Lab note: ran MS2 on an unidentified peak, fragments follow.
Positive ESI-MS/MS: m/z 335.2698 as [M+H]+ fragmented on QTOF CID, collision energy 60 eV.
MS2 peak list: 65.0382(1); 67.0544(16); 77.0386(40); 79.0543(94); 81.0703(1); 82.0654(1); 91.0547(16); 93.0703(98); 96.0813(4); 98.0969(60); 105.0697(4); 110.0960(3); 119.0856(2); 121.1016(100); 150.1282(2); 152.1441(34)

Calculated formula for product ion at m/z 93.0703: C7H9+
Candidate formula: C20H34N2O2
Moieties: amide, alcohol, tertiary amine, piperidine
Suggested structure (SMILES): O=C(NCC1CCN(CC2CC2)CC1)C1CC2CC(O)CC(C2)C1
